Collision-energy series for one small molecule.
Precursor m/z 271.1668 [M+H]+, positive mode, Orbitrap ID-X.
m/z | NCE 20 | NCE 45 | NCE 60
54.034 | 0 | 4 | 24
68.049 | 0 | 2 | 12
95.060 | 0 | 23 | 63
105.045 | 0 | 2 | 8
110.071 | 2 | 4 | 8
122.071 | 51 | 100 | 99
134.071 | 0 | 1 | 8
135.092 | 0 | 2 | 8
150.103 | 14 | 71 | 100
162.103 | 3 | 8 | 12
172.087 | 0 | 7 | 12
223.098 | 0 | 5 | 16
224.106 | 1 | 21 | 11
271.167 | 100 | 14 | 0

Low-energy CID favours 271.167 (C14H19N6+), whereas high-energy CID favours 150.103 (C8H12N3+).
FRAGMENTS: 224.106 C13H12N4+, 223.098 C13H11N4+, 172.087 C10H10N3+, 162.103 C9H12N3+, 150.103 C8H12N3+, 122.071 C6H8N3+, 95.060 C5H7N2+
FORMULA: C14H18N6
SMILES: Cn1nc(N)c2c1CN(c1ncnc3c1CCCC3)C2
